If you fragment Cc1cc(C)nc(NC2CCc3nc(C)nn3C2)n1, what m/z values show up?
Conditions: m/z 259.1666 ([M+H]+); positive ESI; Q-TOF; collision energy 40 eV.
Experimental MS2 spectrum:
#Mass;I
136.088;100
162.104;82
124.088;58
148.088;30
107.061;23
176.119;15
110.072;12
78.034;11
95.061;10
134.073;8
259.165;8
161.095;7
68.050;6
135.092;6
190.134;5
109.077;5
108.082;5
121.064;4
120.081;3
82.065;3
